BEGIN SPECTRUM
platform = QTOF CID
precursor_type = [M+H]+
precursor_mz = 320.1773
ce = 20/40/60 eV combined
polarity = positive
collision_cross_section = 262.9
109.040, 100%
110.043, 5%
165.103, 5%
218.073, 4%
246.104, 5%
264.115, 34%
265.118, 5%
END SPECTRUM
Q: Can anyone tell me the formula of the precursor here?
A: C17H23FN3O2+
Q: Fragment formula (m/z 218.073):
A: C11H9FN3O+
Q: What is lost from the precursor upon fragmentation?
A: C4H8 (butene) to 264.115
Q: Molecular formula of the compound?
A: C17H22FN3O2
Q: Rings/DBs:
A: 8
Q: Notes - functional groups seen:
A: amide; benzene ring; pyrazole; aryl fluoride
Q: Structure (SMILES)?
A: CCOc1ccc(F)cc1NC(=O)c1cc(C)n(C(C)(C)C)n1
